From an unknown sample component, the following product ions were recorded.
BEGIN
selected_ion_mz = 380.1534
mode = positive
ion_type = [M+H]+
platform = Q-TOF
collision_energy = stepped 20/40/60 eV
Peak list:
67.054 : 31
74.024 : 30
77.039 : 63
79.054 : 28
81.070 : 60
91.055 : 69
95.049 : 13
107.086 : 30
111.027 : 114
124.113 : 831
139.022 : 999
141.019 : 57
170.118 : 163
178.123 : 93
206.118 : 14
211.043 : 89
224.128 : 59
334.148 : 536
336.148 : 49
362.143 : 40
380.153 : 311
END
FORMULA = C19H25NO5S
NAME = 1-[3-(4-methylbenzenesulfonyl)propanoyl]-octahydro-1H-indole-2-carboxylic acid
SMILES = Cc1ccc(S(=O)(=O)CCC(=O)N2C(C(=O)O)CC3CCCCC32)cc1
